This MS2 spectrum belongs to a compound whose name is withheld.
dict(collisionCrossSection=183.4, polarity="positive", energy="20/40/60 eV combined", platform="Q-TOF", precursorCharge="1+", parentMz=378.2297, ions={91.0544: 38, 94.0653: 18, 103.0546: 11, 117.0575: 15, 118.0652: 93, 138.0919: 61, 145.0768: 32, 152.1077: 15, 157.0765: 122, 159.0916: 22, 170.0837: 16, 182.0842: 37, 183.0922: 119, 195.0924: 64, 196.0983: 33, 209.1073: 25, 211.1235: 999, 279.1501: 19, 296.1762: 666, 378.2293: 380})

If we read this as [M+H]+, the neutral should be 378.2297 - 1.0073 = 377.2224 Da.
The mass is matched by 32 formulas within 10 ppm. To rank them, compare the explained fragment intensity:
C22H27N5O +2.3 ppm, 99%
C10H30F2N9O2P -1.0 ppm, 86%
C19H28FN5O2 -0.7 ppm, 66%
C20H32N3O2P -2.1 ppm, 66%
C19H31N5OS -6.6 ppm, 66%
Given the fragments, C22H27N5O is the most plausible formula (+2.3 ppm; RDBE 12).
Formulas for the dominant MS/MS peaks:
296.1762 C18H22N3O+, loss of C4H6N2
211.1235 C14H15N2+, loss of C8H13N3O
195.0924 C13H11N2+, loss of C9H17N3O
183.0922 C12H11N2+, loss of C10H17N3O
157.0765 C10H9N2+, loss of C12H19N3O
138.0919 C8H12NO+, loss of C14H16N4
118.0652 C8H8N+, loss of C14H20N4O
Solution: 4-(2-methyl-1H-imidazol-1-yl)-1-[2-(4-phenyl-1H-imidazol-2-yl)piperidin-1-yl]butan-1-one (C22H27N5O), SMILES Cc1nccn1CCCC(=O)N1CCCCC1c1nc(-c2ccccc2)c[nH]1.
